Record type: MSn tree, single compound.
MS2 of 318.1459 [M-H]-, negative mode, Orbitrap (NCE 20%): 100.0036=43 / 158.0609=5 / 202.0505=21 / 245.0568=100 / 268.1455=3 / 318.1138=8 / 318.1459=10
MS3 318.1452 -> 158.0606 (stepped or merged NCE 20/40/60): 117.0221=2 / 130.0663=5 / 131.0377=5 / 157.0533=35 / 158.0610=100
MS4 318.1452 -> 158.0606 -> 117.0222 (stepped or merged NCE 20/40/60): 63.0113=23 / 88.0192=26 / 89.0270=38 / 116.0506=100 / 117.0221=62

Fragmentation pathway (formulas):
C16H20N3O4- -(C6H12N2O3)-> C10H8NO- -(C3H5)-> C7H3NO-
Q: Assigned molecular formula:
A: C16H21N3O4
Q: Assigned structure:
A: C(=O)(O)C(Cc1c[nH]c2ccc(O)cc12)NC(=O)N(C)C(C)C
